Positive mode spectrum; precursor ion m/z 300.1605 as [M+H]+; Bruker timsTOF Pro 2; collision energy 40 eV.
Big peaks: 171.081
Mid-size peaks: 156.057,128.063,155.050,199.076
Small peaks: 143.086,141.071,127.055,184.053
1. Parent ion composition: C18H22NO3+
2. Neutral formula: C18H21NO3
3. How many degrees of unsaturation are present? 9
4. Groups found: ester; methoxy; secondary amine; benzene ring
5. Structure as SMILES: COC(=O)C(NC1CCCOC1)c1ccc2ccccc2c1
